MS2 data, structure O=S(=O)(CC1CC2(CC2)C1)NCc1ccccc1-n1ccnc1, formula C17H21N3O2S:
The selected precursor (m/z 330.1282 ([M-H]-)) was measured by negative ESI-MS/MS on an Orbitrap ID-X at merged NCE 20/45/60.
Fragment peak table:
#1 {330.127, 1.00} C17H20N3O2S-
#2 {63.962, 0.51} O2S-
#3 {143.061, 0.31} C9H7N2-
#4 {92.050, 0.21}
#5 {50.003, 0.13} C3N-
#6 {159.048, 0.09} C7H11O2S-
#7 {174.059, 0.04} C7H12NO2S-
#8 {79.981, 0.02} H2NO2S-
